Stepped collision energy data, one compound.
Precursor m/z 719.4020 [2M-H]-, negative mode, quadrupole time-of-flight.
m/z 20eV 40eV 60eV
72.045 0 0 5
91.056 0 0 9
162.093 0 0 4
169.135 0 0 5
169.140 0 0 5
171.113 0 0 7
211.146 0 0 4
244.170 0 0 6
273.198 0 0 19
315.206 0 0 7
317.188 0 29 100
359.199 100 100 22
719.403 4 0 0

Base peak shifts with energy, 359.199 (C20H27N2O4-) first, then 317.188 (C18H25N2O3-) at the top of the ramp.
1. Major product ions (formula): 359.199 C20H27N2O4-, 317.188 C18H25N2O3-, 273.198 C17H25N2O-
2. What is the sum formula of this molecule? C20H28N2O4
3. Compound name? 2-{N-[1-(4-phenylbutanoyl)azepan-4-yl]acetamido}acetic acid
4. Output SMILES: c1cccc(CCCC(=O)N2CCCC(N(CC(=O)O)C(C)=O)CC2)c1
